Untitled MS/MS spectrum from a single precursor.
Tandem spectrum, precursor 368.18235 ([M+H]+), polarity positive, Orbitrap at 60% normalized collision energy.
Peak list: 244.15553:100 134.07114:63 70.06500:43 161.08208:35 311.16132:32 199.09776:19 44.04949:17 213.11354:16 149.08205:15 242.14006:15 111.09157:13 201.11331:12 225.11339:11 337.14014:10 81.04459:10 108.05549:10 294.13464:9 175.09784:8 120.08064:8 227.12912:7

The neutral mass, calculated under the [M+H]+ assumption, is 368.18235 - 1.0073 = 367.1751 Da.
5 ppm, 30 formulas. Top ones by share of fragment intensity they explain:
C10H25N9O4S +0.1 ppm, 70%
C10H22F5N7O2 -1.2 ppm, 64%
C18H21N7O2 -1.6 ppm, 100%
C15H22FN7O3 -4.7 ppm, 93%
Consensus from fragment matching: C18H21N7O2 (-1.6 ppm error, RDBE 12).
Fragments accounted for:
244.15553 C13H18N5+, loss of C5H4N2O2
199.09776 C11H11N4+, loss of C7H11N3O2
161.08208 C8H9N4+, loss of C10H13N3O2
134.07114 C7H8N3+, loss of C11H14N4O2
70.06500 C4H8N+, loss of C14H14N6O2; pyrrolinium (proline/pyrrolidine immonium)
Portions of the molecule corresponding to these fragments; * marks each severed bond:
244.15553 *N1CC2CN(c3nccn4nc(C)cc34)CC2C1
199.09776 *C1CN(c2nccn3nc(C)cc23)CC1*
134.07114 *c1nccn2nc(C)cc12
With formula C18H21N7O2, the structure that explains the spectrum is Cc1cc2c(N3CC4CN(c5cc(=O)n(C)c(=O)[nH]5)CC4C3)nccn2n1.
